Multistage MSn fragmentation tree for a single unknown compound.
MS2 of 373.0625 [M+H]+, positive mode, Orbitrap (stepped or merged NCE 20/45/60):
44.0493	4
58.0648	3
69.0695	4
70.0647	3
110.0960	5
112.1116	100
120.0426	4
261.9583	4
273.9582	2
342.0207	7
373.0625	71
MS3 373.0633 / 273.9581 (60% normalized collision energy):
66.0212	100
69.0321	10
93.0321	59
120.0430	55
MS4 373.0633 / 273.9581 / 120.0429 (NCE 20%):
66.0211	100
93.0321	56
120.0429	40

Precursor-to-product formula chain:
C12H18IN6+, minus C6H13N gives C6H5IN5+
FORMULA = C12H17IN6
SMILES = CN1CCC(Cn2nc(I)c3c(N)ncnc32)CC1
